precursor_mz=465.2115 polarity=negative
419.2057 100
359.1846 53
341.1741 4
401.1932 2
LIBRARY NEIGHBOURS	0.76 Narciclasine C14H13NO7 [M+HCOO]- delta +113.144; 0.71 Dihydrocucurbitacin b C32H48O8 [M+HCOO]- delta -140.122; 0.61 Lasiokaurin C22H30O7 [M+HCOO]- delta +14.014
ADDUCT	[M+HCOO]-
CANDIDATE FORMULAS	C11H33ClN10O3S (-3.2 ppm), C23H32O7 (-3.6 ppm), C14H34FN4O7P (-3.8 ppm), C18H29N8O2P (-4.3 ppm); 52 CHNOPSFCl formulas within 5 ppm
FORMULA	C23H32O7
SMILES	COC(=O)C1(C)CCC(O)C2(C)c3cc(O)c(C(C)C)cc3C(O)C(OC(C)=O)C12
INSTRUMENT	Orbitrap ID-X
COLLISION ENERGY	20% (normalized)
